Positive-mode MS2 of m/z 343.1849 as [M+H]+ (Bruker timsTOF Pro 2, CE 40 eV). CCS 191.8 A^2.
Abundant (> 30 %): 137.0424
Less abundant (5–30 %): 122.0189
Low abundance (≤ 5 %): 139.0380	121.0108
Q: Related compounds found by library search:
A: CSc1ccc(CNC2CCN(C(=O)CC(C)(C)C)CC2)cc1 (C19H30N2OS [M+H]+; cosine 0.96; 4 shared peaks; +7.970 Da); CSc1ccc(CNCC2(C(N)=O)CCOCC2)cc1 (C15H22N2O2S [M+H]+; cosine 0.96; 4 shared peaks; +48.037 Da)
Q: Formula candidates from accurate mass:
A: C20H26N2OS (+3.0 ppm), C12H30N4O3S2 (+4.9 ppm), C11H26N4O8 (+7.5 ppm); 46 CHNOPSFCl formulas within 10 ppm
Q: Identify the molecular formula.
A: C20H26N2OS
Q: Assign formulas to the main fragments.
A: 137.0424 C8H9S+, 122.0189 C7H6S+
Q: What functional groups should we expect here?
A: amide, tertiary amine, thioether, benzene ring
Q: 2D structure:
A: CSc1ccc(CN(C)C(C)C(=O)NCc2ccc(C)cc2)cc1
